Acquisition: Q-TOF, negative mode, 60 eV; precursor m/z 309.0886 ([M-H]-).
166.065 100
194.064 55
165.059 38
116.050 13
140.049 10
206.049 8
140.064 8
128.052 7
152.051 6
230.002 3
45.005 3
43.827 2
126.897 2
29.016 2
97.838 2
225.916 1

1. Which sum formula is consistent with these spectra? C17H14N2O4
2. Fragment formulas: 206.049 C13H6N2O-, 194.064 C13H8NO-, 166.065 C12H8N-, 165.059 C12H7N-, 128.052 C9H6N-
3. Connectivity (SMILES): CC(NC(=O)c1cc(-c2ccco2)nc2ccccc12)C(=O)O
